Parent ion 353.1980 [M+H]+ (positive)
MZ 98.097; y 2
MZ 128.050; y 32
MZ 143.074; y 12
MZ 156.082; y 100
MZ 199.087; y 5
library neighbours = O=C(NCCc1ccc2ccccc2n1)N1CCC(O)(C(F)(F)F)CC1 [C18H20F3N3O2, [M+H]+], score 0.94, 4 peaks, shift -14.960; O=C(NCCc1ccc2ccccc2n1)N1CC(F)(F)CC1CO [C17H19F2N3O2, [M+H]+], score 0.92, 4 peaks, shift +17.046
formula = C20H24N4O2
precursor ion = C20H25N4O2+
fragments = 199.087 C12H11N2O+; 156.082 C11H10N+; 143.074 C10H9N+; 128.050 C9H6N+
smiles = O=C1CN(C(=O)NCCc2ccc3ccccc3n2)C2CCCCC2N1
instrument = Bruker timsTOF Pro 2
collision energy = 60 eV
ccs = 189.1
